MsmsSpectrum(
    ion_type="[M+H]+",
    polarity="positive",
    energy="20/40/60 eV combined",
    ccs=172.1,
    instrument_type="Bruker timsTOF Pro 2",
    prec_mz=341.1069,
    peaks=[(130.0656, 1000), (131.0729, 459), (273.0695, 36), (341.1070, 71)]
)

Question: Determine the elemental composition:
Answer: C17H16N4O2S
Question: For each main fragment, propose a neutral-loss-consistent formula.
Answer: 273.0695 C14H13N2O2S+, 131.0729 C9H9N+, 130.0656 C9H8N+
Question: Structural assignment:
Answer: O=S(=O)(c1cccnc1)N1CC(n2cccn2)Cc2ccccc21
Question: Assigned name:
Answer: 3-(1H-pyrazol-1-yl)-1-(pyridine-3-sulfonyl)-1,2,3,4-tetrahydroquinoline
